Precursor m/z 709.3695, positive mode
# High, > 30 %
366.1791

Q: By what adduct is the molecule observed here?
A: [2M+Na]+
Q: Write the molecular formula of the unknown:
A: C19H25N3O3
Q: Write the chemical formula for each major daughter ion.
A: 366.1791 C19H25N3NaO3+
Q: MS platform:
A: Bruker timsTOF Pro 2
Q: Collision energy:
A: 20/40/60 eV combined
Q: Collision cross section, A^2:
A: 273.0
